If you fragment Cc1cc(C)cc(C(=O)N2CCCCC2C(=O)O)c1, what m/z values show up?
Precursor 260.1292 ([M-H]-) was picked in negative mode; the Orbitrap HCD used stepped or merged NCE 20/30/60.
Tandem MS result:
Strong [above 30% of base peak]: 214.123 [C14H16NO-], 260.129 [C15H18NO3-]. Medium [5-30%]: 105.071 [C8H9-], 110.061 [C6H8NO-], 212.108 [C14H14NO-], 216.139 [C14H18NO-]. Weak [below 5%]: 82.066 [C5H8N-], 108.045 [C6H6NO-], 172.076 [C11H10NO-], 186.128 [C13H16N-], 216.102 [C13H14NO2-], 228.102 [C14H14NO2-].
